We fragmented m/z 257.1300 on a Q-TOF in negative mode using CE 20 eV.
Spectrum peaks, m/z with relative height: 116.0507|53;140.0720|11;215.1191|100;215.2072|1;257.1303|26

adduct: [M-H]-
formula: C15H18N2O2
smiles: C#Cc1cccc(NC(=O)C(NC(C)=O)C(C)C)c1
name: 2-acetamido-N-(3-ethynylphenyl)-3-methylbutanamide
